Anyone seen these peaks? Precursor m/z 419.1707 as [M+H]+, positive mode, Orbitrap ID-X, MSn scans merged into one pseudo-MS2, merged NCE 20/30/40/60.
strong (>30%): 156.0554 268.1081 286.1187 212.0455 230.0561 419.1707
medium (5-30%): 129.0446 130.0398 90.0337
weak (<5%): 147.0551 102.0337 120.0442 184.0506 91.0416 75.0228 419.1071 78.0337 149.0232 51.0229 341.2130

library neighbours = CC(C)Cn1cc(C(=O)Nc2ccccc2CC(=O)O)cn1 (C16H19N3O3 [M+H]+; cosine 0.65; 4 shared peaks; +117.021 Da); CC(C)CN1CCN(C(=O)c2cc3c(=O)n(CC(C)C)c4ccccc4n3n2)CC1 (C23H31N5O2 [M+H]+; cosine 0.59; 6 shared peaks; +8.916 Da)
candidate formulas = C13H20F2N10O4 (-0.7 ppm), C23H22N4O4 (-1.6 ppm), C16H22N10O2S (-3.3 ppm); 79 CHNOPSFCl formulas within 5 ppm
formula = C23H22N4O4
fragments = 268.1081 C15H14N3O2+, 212.0455 C11H6N3O2+, 156.0554 C9H6N3+, 90.0337 C6H4N+
rdbe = 15
smiles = CC(C)Cn1c(=O)c2cc(C(=O)Nc3ccc4c(c3)OCCO4)nn2c2ccccc21
name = N-(2,3-DIHYDRO-1,4-BENZODIOXIN-6-YL)-5-(2-METHYLPROPYL)-4-OXO-4H,5H-PYRAZOLO[1,5-A]QUINOXALINE-2-CARBOXAMIDE
